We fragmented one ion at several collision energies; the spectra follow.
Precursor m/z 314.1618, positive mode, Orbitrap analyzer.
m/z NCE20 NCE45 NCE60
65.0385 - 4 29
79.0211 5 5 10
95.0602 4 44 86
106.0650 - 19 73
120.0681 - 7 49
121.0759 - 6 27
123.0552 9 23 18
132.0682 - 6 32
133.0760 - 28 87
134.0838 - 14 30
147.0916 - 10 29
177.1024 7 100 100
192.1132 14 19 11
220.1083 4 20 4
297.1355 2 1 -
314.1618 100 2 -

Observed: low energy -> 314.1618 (C16H20N5O2+) base peak; high energy -> 177.1024 (C10H13N2O+) base peak.
1. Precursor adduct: [M+H]+
2. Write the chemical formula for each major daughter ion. 220.1083 C11H14N3O2+, 192.1132 C10H14N3O+, 177.1024 C10H13N2O+, 147.0916 C9H11N2+, 134.0838 C8H10N2+, 133.0760 C8H9N2+, 132.0682 C8H8N2+, 123.0552 C6H7N2O+
3. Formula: C16H19N5O2
4. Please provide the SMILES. c1(C(=O)NCc2cccc(N3CCOCC3)n2)cnnc(C)c1
